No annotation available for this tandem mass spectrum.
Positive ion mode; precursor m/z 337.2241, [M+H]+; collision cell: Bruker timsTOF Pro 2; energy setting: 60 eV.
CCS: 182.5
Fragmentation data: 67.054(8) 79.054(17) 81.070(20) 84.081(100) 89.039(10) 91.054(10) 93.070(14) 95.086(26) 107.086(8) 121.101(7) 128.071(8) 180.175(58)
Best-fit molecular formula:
C17H28N4O3
Connectivity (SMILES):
OC1CCC(C)CC1C1CCCCN1C(=O)NCc1nonc1C
